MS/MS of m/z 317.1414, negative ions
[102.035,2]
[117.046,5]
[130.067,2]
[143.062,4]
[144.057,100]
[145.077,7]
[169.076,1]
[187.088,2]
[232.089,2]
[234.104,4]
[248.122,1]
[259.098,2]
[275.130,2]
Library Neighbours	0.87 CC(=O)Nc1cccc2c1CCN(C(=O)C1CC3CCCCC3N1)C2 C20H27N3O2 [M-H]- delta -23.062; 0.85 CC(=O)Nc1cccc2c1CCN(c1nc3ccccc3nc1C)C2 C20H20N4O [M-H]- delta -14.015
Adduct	[M-H]-
Formula	C19H18N4O
Precursor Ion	C19H17N4O-
Smiles	CC(=O)Nc1cccc2c1CCN(c1cnc3ccccc3n1)C2
Instrument	Bruker timsTOF Pro 2
Collision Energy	40 eV
Ccs	183.9
